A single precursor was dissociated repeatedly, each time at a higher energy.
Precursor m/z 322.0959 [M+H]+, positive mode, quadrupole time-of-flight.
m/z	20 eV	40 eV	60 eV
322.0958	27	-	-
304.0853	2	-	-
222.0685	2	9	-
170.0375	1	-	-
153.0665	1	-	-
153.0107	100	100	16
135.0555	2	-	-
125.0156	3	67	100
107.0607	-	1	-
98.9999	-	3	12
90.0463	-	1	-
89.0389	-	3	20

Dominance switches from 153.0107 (C8H6ClO+) to 125.0156 (C7H6Cl+) across the collision energy range.
- Major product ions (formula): 153.0107 C8H6ClO+, 125.0156 C7H6Cl+, 89.0389 C7H5+
- Top-ranked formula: C15H16ClN3O3
- Best-matching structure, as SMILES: n1cc(OC2COCC2NC(=O)c2cc(Cl)ccc2C)c[nH]1
